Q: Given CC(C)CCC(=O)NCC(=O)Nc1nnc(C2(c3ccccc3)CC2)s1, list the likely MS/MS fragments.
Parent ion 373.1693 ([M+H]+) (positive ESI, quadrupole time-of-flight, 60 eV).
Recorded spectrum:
high (>30%): 115.0554 [C9H7+] 117.0708 [C9H9+] 143.0735 189.0363 218.0752 [C11H12N3S+]
mid (5-30%): 75.0024 81.0710 [C6H9+] 91.0551 [C7H7+] 103.0553 [C8H7+] 130.0664 134.0194 142.0661 147.0273 148.0248 149.0430 176.0532
